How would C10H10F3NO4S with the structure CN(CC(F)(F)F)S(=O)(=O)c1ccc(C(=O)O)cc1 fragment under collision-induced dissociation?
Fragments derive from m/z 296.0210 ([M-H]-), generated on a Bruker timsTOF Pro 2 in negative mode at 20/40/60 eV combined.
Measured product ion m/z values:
64.9707 / 0.09 HO2S- | 76.0322 / 0.14 C6H4- | 139.9940 / 0.34 C6H4O2S- | 176.0004 / 0.32 C3H5F3NO2S- | 252.0315 / 1.00 C9H9F3NO2S- | 296.0224 / 0.17 C10H9F3NO4S-
Ion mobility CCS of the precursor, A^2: 161.1
